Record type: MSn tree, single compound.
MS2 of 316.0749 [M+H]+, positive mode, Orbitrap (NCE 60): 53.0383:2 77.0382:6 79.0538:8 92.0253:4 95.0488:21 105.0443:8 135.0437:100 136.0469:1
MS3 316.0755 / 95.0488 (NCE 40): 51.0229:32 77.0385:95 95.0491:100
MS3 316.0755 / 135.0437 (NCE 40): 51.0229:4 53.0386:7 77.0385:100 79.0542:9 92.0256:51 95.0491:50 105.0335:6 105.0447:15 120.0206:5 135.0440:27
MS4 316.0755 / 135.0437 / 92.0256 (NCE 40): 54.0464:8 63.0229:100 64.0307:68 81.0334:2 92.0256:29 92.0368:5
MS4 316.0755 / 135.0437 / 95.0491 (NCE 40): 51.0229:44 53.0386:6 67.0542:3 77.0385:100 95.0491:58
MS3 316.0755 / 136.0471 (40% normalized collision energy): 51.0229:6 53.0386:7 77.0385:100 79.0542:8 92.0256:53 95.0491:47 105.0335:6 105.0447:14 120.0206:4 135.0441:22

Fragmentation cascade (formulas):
C15H14N3O3S+, minus C9H7N3O2S gives C6H7O+
C15H14N3O3S+, minus C7H7N3OS gives C8H7O2+, minus C2H3O gives C6H4O+
C15H14N3O3S+, minus C7H7N3OS gives C8H7O2+, minus C2O gives C6H7O+
1. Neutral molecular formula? C15H13N3O3S
2. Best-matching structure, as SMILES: COc1ccccc1C(=O)Nc1nnc(Cc2cccs2)o1
